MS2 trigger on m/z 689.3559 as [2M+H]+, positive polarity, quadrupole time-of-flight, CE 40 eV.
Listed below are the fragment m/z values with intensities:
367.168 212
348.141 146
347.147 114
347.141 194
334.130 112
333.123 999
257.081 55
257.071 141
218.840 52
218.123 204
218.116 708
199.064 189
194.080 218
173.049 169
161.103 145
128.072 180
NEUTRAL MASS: 344.1736
PRECURSOR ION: C38H49N4O8+
FRAGMENTS: 218.116 C13H16NO2+; 128.072 C6H10NO2+
FORMULA: C19H24N2O4
RDBE: 9
GROUPS: ester, amide, methoxy, benzene ring, alkyne
SMILES: O=C(OC)C(CC#C)NC(=O)CNC(=O)c1ccc(C(C)(C)C)cc1
